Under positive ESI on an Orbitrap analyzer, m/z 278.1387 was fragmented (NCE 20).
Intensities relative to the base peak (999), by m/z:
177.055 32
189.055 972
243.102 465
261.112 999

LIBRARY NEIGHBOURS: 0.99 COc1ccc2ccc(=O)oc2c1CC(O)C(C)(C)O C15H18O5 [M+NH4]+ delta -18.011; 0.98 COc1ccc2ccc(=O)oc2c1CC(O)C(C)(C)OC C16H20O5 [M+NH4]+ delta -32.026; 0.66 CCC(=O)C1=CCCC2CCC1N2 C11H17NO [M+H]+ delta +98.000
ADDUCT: [M+NH4]+
FORMULA: C15H16O4
FRAGMENTS: 261.112 C15H17O4+, 243.102 C15H15O3+, 189.055 C11H9O3+, 177.055 C10H9O3+
NEUTRAL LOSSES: H3N (ammonia from the adduct) to 261.112
CLASS: Phenylpropanoids and polyketides > Coumarins and derivatives
NAME: Isomeranzin
SMILES: COc1ccc2ccc(=O)oc2c1CC(=O)C(C)C
REPORTED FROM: Murraya paniculata, Triphasia trifolia, Murraya exotica, Citrus wilsonii and 1 more
